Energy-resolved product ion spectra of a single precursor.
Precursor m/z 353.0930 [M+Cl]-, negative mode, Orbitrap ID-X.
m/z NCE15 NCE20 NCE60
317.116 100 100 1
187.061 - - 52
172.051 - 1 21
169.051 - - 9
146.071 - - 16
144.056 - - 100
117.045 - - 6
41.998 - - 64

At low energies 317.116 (C17H13N6O-) dominates the spectrum; 144.056 (C8H6N3-) does so at high energies.
1. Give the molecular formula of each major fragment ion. 317.116 C17H13N6O-; 187.061 C9H7N4O-; 172.051 C9H6N3O-; 146.071 C8H8N3-; 144.056 C8H6N3-; 41.998 CNO-
2. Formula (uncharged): C17H14N6O
3. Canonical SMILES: O=C(NCc1nc2ccccc2[nH]1)c1cc(-c2ccncc2)n[nH]1
